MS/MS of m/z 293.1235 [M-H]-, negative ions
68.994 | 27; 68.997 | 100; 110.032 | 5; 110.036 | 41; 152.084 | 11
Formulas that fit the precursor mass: C11H17F3N4O2 (+1.4 ppm), C14H19FN4S (-2.3 ppm), C6H18ClF3N8 (+4.3 ppm), C11H20F2N4OS (-6.2 ppm), C11H23ClN4OS (+9.1 ppm); 25 CHNOPSFCl formulas within 10 ppm
Assigned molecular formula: C11H17F3N4O2
Give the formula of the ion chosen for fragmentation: C11H16F3N4O2-
Deduced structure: O=c1nc(C2CCCN(CCOCC(F)(F)F)C2)[nH][nH]1
Instrument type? Bruker timsTOF Pro 2
Collision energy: 60 eV
Collision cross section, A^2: 161.8
